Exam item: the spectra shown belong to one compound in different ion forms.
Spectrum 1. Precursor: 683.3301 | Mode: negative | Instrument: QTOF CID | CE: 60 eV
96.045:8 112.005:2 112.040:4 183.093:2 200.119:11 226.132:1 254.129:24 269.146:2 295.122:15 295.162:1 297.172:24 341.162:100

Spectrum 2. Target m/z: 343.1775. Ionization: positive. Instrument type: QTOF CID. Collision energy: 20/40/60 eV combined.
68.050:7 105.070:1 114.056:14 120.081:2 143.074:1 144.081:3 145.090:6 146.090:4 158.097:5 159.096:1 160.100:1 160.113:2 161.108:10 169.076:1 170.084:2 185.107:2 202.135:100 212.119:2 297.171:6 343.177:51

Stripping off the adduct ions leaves 342.1687 from 683.3301 as [2M-H]-, 342.1702 from 343.1775 as [M+H]+.
Q: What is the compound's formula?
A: C18H22N4O3
Q: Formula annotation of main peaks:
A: from the [M+H]+ precursor, 297.171 C17H21N4O+, 202.135 C12H16N3+, 114.056 C5H8NO2+, 68.050 C4H6N+
Q: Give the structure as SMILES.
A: Cc1cc(C)cc(-n2nc(NC(=O)C3CCC(C(=O)O)N3)cc2C)c1
